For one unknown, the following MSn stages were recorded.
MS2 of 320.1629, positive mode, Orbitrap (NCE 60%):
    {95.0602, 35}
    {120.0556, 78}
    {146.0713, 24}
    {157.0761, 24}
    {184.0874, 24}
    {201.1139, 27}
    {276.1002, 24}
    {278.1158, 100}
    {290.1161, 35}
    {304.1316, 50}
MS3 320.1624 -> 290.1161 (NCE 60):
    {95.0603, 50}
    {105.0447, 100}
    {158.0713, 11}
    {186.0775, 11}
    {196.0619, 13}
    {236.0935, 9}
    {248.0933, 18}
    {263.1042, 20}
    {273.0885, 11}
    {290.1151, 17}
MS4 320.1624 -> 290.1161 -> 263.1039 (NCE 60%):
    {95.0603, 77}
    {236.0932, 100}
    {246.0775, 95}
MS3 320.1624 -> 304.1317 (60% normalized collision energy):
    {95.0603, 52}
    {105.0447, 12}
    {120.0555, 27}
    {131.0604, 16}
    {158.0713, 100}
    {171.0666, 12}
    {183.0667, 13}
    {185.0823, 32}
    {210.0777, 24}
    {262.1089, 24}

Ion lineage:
C17H18N7+ -(C2H6)-> C15H12N7+ -(CHN)-> C14H11N6+
C17H18N7+ -(CH4)-> C16H14N7+
Name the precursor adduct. [M+H]+. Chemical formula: C17H17N7. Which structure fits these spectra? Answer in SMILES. Nc1ncc(-c2ccnc(Nc3ccncc3)n2)c(CC2CC2)n1. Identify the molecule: Pik-iii.
